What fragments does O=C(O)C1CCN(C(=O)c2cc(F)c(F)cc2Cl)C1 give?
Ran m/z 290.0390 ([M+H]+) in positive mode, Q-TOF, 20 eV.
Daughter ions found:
174.977(100%) C7H2ClF2O+
290.039(40%) C12H11ClF2NO3+
272.029(15%) C12H9ClF2NO2+
CCS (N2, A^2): 155.9
